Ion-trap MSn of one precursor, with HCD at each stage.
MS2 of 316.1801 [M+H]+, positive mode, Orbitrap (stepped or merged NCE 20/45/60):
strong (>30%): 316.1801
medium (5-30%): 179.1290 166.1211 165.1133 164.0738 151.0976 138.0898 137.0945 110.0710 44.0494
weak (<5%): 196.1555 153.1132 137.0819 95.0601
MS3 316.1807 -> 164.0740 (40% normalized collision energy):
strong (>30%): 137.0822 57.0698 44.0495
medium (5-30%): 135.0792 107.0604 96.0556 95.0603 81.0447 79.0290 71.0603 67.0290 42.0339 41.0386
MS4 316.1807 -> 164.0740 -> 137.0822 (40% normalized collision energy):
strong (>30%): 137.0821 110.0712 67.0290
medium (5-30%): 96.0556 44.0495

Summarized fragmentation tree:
C13H26N5O2S+ -(C7H12N4)-> C6H14NO2S+
Question: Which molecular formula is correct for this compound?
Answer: C13H25N5O2S
Question: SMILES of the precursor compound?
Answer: CCCCS(=O)(=O)NCCNc1cc(NCC)nc(C)n1
